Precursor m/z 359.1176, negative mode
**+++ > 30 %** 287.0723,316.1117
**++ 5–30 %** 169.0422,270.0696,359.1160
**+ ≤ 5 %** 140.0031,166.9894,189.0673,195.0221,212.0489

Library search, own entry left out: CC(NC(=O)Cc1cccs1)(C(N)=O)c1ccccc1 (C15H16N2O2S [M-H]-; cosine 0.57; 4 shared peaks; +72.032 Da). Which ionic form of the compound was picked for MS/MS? [M-H]-. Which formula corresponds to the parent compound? C19H21ClN2O3. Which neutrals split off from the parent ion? CHNO (isocyanic acid) to 316.1117. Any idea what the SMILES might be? C(N)(=O)C(C)(NC(=O)Cc1cccc(Cl)c1OCC)c1ccccc1. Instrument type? Bruker timsTOF Pro 2. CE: 20 eV. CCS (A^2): 182.6.
